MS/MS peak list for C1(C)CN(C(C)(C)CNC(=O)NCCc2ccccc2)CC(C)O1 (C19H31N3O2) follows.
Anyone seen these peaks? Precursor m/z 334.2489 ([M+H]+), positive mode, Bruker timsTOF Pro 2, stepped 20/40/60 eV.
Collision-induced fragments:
large, > 30 % at m/z 72.0812, 219.1498, 334.2494.
medium, 5–30 % at m/z 98.0973, 105.0707, 116.1077, 187.1815, 213.1602.
small, ≤ 5 % at m/z 77.0388, 79.0546, 103.0550.
